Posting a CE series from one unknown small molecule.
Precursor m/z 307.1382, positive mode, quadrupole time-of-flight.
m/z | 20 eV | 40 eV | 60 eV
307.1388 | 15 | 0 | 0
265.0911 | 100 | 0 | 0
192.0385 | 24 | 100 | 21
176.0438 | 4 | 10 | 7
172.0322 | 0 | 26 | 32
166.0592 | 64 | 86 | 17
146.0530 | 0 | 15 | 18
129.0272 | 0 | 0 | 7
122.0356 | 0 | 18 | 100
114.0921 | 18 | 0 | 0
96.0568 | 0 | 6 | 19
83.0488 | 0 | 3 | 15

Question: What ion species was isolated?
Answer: [M+H]+
Question: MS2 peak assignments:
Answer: 265.0911 C9H12F3N4O2+; 192.0385 C6H5F3N3O+; 176.0438 C6H5F3N3+; 172.0322 C6H4F2N3O+; 166.0592 C5H7F3N3+; 114.0921 C6H12NO+; 83.0488 C5H7O+
Question: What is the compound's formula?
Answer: C12H17F3N4O2
Question: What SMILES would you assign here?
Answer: CCN(C(=O)C(=O)Nc1ccn(CC(F)(F)F)n1)C(C)C
